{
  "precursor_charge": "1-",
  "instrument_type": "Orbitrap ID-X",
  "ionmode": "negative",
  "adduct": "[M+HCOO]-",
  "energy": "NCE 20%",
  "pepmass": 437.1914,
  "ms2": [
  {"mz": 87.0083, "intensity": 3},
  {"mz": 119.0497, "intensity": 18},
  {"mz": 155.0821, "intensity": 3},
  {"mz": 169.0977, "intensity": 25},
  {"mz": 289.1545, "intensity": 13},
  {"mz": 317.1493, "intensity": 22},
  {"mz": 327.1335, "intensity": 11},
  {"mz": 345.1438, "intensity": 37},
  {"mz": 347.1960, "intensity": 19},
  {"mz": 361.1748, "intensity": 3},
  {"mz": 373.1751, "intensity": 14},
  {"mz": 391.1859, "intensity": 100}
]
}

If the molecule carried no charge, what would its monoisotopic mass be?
392.1947
Determine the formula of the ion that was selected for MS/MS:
C21H29N2O8-
List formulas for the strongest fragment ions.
391.1859 C20H27N2O6-, 373.1751 C20H25N2O5-, 347.1960 C19H27N2O4-, 345.1438 C18H21N2O5-, 317.1493 C17H21N2O4-, 289.1545 C16H21N2O3-, 169.0977 C8H13N2O2-, 119.0497 C8H7O-
Determine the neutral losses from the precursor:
CH2O2 (formic acid from the adduct) to 391.1859
Composition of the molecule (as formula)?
C20H28N2O6
Tentative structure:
CCOC(=O)C1OC1C(=O)NC(CC(C)C)C(=O)NCCc1ccc(O)cc1
Which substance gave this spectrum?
JPM-OEt
